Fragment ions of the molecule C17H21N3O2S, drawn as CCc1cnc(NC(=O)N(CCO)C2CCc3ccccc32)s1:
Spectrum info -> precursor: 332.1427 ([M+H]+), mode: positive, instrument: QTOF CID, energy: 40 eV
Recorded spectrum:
- 91.055 | 5
- 115.055 | 14
- 117.071 | 100
- 129.049 | 61
- 155.028 | 27
